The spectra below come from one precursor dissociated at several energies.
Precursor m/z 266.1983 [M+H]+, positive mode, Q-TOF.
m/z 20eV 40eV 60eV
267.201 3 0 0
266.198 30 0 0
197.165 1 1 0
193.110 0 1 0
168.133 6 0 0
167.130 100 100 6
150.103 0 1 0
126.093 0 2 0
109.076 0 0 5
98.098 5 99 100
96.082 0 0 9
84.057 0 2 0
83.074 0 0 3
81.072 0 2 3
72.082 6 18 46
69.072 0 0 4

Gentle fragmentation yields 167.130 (C8H15N4+) as the main ion, while stronger fragmentation makes 98.098 (C6H12N+) the main ion.
Fragments	167.130 C8H15N4+, 98.098 C6H12N+, 72.082 C4H10N+
Formula	C13H23N5O
Smiles	C(=O)(C(N)C(C)C)N1CCCC(Cn2cncn2)C1
